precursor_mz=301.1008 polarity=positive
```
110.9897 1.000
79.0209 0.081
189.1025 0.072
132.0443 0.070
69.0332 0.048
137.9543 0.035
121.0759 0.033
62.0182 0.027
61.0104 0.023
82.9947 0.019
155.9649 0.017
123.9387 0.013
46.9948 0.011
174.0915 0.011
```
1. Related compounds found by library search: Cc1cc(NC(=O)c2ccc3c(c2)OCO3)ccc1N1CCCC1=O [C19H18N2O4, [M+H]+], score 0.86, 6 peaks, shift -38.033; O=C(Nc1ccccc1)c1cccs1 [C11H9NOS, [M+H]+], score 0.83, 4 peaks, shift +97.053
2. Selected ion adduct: [M+H]+
3. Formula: C16H16N2O2S
4. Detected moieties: amide; lactam; benzene ring; thiophene
5. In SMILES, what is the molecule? c1sccc1C(=O)Nc1ccc(N2CCCC2=O)c(C)c1
6. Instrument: Orbitrap ID-X
7. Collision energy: 60% (normalized)
